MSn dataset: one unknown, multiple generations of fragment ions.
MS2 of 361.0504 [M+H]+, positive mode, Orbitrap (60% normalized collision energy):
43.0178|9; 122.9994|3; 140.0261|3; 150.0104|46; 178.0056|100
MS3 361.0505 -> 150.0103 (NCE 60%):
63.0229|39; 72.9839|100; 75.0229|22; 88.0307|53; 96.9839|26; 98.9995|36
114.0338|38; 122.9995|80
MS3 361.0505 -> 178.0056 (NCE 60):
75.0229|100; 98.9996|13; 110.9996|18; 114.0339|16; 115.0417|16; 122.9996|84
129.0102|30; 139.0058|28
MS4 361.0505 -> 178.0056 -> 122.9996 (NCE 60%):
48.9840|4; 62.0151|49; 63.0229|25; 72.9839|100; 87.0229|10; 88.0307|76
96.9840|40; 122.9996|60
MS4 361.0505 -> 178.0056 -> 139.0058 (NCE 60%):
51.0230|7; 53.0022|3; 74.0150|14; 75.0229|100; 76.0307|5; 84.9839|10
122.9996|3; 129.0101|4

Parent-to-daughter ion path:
C18H15Cl2N2O2+ -(C10H10ClNO2)-> C8H5ClN+
C18H15Cl2N2O2+ -(C9H10ClNO)-> C9H5ClNO+ -(C2HNO)-> C7H4Cl+
C18H15Cl2N2O2+ -(C9H10ClNO)-> C9H5ClNO+ -(ClH4)-> C9HNO+
Formula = C18H14Cl2N2O2
Name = TGR5 Receptor Agonist
Smiles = Cc1onc(-c2ccccc2Cl)c1C(=O)N(C)c1ccc(Cl)cc1
